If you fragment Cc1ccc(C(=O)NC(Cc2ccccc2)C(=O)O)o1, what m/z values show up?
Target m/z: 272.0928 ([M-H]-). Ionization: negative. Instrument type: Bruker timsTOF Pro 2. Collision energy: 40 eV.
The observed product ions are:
tall (>30%): m/z 81.0351
medium (5-30%): m/z 91.0555 / 103.0550 / 118.0664
short (<5%): m/z 109.0290
CCS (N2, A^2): 167.1
